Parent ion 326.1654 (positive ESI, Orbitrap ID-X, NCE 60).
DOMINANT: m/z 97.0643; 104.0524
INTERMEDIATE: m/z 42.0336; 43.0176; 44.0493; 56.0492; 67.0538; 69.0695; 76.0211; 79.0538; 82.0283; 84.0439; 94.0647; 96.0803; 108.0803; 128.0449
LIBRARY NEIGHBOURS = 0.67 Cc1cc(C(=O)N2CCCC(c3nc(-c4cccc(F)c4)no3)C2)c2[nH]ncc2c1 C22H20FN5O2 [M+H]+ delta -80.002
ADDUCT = [M+Na]+
NEUTRAL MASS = 303.1769
FORMULA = C17H25N3S
FRAGMENTS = 96.0803 C6H10N+; 94.0647 C6H8N+; 79.0538 C6H7+; 76.0211 C2H6NS+; 69.0695 C5H9+; 67.0538 C5H7+; 44.0493 C2H6N+; 42.0336 C2H4N+
